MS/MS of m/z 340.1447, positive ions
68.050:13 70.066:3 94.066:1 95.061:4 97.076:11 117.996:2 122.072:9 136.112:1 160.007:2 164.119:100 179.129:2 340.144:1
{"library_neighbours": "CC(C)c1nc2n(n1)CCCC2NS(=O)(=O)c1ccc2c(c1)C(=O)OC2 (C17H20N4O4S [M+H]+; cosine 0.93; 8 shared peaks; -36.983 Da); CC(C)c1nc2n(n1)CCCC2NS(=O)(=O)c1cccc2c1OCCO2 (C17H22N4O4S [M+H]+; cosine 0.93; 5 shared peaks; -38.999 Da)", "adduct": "[M+H]+", "neutral_mass": "339.1365", "candidate_formulas": "C14H18F5N3O (+1.2 ppm), C14H21N5O3S (+2.7 ppm), C9H22ClN9OS (+5.2 ppm), C9H19F2N9OS (-8.0 ppm), C13H20F3N3O4 (-9.3 ppm); 50 CHNOPSFCl formulas within 10 ppm", "formula": "C14H21N5O3S", "fragments": "164.119 C9H14N3+; 122.072 C6H8N3+; 68.050 C4H6N+", "smiles": "Cc1noc(C)c1S(=O)(=O)NC1CCCn2nc(C(C)C)nc21", "instrument": "Bruker timsTOF Pro 2", "collision_energy": "40 eV", "ccs": "178.1"}
